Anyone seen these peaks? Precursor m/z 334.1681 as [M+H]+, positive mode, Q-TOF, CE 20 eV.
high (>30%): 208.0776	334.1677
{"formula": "C16H20FN5O2", "fragments": "208.0776 C11H11FNO2+", "groups": "amide, aniline nitrogen, benzene ring, morpholine, aryl fluoride", "smiles": "Cc1nnc(CNC(=O)c2ccc(N3CCOCC3)c(F)c2)n1C", "name": "N-[(4,5-dimethyl-4H-1,2,4-triazol-3-yl)methyl]-3-fluoro-4-(morpholin-4-yl)benzamide"}
